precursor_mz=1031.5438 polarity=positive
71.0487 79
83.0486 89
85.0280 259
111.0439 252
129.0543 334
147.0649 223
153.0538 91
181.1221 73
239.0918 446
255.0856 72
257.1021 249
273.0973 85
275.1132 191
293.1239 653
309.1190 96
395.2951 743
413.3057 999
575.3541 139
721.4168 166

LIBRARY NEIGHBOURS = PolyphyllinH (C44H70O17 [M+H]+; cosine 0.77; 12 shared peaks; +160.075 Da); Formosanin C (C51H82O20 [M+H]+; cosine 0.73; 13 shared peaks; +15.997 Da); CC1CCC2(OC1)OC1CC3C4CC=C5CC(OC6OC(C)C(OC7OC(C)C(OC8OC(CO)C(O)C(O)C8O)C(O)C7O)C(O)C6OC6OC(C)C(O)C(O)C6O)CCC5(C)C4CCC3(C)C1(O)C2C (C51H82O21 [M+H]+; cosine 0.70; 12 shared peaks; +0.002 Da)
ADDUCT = [M+H-H2O]+
FORMULA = C51H84O22
NP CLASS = Terpenoids; Steroids; Furostane steroids
SMILES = COC1(CCC(C)COC2OC(CO)C(O)C(O)C2O)OC2CC3C4CC=C5CC(OC6OC(CO)C(OC7OC(CO)C(O)C7O)C(OC7OC(C)C(O)C(O)C7O)C6O)CCC5(C)C4CCC3(C)C2C1C
REPORTED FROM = Paris polyphylla
INSTRUMENT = Orbitrap ID-X
COLLISION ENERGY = 20% (normalized)
